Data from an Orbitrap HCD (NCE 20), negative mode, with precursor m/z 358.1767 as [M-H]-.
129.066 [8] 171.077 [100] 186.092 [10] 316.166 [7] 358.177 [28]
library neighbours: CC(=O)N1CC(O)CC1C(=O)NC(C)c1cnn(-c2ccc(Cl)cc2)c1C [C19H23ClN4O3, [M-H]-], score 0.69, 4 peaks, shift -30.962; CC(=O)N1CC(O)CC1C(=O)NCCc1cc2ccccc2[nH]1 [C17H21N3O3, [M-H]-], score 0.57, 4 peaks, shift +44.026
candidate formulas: C13H26N7O3P (+1.4 ppm), C19H25N3O4 (-1.5 ppm), C14H25F4N3O3 (+2.1 ppm); 24 CHNOPSFCl formulas within 5 ppm
formula: C19H25N3O4
rdbe: 9
groups: amide; alcohol; benzene ring; pyrrolidine
smiles: O=C(Nc1ccc(C(C)NC(=O)C2CC(O)CN2C(C)=O)cc1)C1CC1
name: (2R,4R)-1-acetyl-N-[1-(4-cyclopropaneamidophenyl)ethyl]-4-hydroxypyrrolidine-2-carboxamide
